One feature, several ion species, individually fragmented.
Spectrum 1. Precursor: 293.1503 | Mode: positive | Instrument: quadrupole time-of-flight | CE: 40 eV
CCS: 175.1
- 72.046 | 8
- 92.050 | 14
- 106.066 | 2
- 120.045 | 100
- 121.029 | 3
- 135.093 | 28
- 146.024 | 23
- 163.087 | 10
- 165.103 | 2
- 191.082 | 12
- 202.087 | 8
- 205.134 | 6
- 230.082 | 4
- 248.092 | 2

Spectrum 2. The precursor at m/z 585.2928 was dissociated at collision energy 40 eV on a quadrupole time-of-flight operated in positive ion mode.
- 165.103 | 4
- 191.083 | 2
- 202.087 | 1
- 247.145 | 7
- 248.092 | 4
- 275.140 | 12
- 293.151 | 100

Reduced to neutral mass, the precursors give 292.1430 from 293.1503 as [M+H]+, 292.1428 from 585.2928 as [2M+H]+.
Q: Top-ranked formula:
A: C15H20N2O4
Q: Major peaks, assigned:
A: from the [2M+H]+ precursor, 293.151 C15H21N2O4+, 275.140 C15H19N2O3+, 248.092 C13H14NO4+, 247.145 C14H19N2O2+, 165.103 C9H13N2O+
Q: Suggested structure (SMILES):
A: CN(C)C(=O)c1ccc(NC(=O)CC(C)(C)C(=O)O)cc1
Q: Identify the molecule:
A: 3-{[4-(dimethylcarbamoyl)phenyl]carbamoyl}-2,2-dimethylpropanoic acid
